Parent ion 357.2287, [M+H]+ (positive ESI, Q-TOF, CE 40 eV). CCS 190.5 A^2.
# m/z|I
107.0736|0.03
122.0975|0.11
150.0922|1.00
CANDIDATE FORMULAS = C20H28N4O2 (+0.6 ppm), C10H26F2N10O2 (+1.7 ppm), C14H34Cl2N6 (-2.2 ppm), C19H33ClN2O2 (-4.6 ppm); 33 CHNOPSFCl formulas within 10 ppm
FORMULA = C20H28N4O2
SMILES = CCc1nnc(C23CCCC2CN(Cc2c(C)cc(OC)nc2C)C3)o1
